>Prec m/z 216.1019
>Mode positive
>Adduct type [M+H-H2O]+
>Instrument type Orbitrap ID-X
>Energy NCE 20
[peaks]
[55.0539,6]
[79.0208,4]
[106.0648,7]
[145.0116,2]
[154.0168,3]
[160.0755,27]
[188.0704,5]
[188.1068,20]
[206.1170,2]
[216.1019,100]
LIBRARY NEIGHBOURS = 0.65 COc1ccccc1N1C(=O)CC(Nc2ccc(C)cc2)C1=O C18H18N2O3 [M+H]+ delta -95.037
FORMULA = C13H15NO3
FRAGMENTS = 188.1068 C12H14NO+, 188.0704 C11H10NO2+, 160.0755 C10H10NO+, 106.0648 C7H8N+, 55.0539 C4H7+
NAME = 5-(Cyclobutanecarboxamido)-2-methylbenzoic acid
SMILES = Cc1ccc(NC(=O)C2CCC2)cc1C(=O)O
